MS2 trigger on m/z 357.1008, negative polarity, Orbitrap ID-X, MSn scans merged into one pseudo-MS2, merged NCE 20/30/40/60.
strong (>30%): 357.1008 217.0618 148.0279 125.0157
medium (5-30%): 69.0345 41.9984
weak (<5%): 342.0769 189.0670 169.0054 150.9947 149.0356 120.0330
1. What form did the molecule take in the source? [M-H]-
2. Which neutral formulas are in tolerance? C19H19ClN2O3 (-1.0 ppm), C10H23N4O6PS (+1.4 ppm), C9H16F6N4O4 (+1.4 ppm), C12H16ClFN8O2 (+3.3 ppm), C15H20F2N4S2 (-4.7 ppm); 50 CHNOPSFCl formulas within 5 ppm
3. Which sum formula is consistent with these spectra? C19H19ClN2O3
4. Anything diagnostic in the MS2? 41.9984 = cyanate
5. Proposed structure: O=C1CCCN1c1cc(NC(=O)Cc2ccc(Cl)cc2)ccc1OC
